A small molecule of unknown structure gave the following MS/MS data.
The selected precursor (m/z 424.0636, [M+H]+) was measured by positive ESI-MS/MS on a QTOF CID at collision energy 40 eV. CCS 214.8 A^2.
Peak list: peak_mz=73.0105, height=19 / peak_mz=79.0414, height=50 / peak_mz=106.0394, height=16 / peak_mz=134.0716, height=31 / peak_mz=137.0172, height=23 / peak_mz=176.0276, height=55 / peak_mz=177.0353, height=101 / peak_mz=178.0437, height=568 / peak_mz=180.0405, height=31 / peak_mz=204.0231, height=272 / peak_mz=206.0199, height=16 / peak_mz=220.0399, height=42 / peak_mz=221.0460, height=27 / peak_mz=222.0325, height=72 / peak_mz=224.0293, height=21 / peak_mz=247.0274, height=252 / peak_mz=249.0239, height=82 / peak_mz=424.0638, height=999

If [M+H]+ is correct, the neutral compound is 424.0636 - 1.0073 = 423.0563 Da.
Of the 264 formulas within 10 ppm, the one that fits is C20H14ClN5O2S (+1.5 ppm, RDBE 16).
What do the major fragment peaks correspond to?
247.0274 C12H8ClN2O2+, loss of C8H7N3S
204.0231 C9H6N3OS+, loss of C11H9ClN2O
178.0437 C8H8N3S+, loss of C12H7ClN2O2
176.0276 C8H6N3S+, loss of C12H9ClN2O2
79.0414 C5H5N+, loss of C15H10ClN4O2S
Possible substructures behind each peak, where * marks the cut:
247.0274 *C(=O)Nc1ccc(Oc2ccncc2)c(Cl)c1
204.0231 *C(=O)c1sc(-c2ncccn2)nc1C
178.0437 *c1sc(-c2ncccn2)nc1C
176.0276 *c1sc(-c2ncccn2)nc1C
Solution: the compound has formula C20H14ClN5O2S and SMILES c1(NC(=O)c2sc(-c3ncccn3)nc2C)ccc(Oc2ccncc2)c(Cl)c1.
